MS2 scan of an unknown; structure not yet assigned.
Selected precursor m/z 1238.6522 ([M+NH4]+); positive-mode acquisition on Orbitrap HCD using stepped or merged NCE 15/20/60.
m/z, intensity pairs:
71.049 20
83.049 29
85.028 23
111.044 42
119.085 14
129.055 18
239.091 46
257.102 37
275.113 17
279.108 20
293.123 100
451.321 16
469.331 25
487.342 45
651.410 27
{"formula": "C59H96O26", "smiles": "CC1OC(OC2C(O)COC(OC3C(C)OC(OC4C(OC(=O)C56CCC(C)(C)CC5C5=CCC7C8(C)CC(O)C(OC9OC(C)C(O)C(O)C9O)C(C)(CO)C8CCC7(C)C5(C)CC6O)OC(C)C(O)C4O)C(O)C3O)C2O)C(O)C(O)C1O", "reported_from": "Bellis perennis, Aster bellidiastrum"}
